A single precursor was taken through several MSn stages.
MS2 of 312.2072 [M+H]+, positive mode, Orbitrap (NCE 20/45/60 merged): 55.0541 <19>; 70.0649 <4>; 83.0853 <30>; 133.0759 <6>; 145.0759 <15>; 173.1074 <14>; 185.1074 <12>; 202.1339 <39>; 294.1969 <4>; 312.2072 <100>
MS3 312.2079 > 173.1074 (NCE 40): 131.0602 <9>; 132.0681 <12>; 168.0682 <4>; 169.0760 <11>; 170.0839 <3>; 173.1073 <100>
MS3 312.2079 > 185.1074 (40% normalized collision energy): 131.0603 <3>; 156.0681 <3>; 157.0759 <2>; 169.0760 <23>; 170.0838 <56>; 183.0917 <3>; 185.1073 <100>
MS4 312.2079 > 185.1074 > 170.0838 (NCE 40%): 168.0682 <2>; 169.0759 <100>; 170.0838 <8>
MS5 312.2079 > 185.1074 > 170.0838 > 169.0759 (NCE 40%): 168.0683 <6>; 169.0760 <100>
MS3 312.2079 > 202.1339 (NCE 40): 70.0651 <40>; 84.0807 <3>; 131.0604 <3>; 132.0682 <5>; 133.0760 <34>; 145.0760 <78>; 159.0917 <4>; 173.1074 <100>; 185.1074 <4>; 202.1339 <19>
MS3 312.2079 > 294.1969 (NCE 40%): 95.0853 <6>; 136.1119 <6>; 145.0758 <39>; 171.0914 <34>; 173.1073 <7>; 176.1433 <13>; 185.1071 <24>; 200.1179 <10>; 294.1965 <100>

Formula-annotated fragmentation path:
C19H26N3O+ -(C8H13NO)-> C11H13N2+
C19H26N3O+ -(C7H13NO)-> C12H13N2+ -(CH3)-> C11H10N2+ -(H)-> C11H9N2+
C19H26N3O+ -(C7H10O)-> C12H16N3+
C19H26N3O+ -(H2O)-> C19H24N3+
Suggest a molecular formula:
C19H25N3O
Which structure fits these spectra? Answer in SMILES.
O=C(C1CCCCC1)N1CCCC(c2nc3ccccc3[nH]2)C1
